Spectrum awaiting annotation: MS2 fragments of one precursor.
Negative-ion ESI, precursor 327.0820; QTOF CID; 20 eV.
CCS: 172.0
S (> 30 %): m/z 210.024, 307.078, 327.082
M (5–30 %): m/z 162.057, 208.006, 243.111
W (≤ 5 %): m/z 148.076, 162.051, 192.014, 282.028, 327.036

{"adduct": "[M-H]-", "neutral_mass": "328.0893", "neutral_losses": "FH (hydrogen fluoride) to 307.078", "formula": "C14H17FN2O4S", "smiles": "O=C1NCCc2ccc(S(=O)(=O)N3CC(F)CC3CO)cc21", "name": "7-{[(2S,4S)-4-fluoro-2-(hydroxymethyl)pyrrolidin-1-yl]sulfonyl}-1,2,3,4-tetrahydroisoquinolin-1-one"}
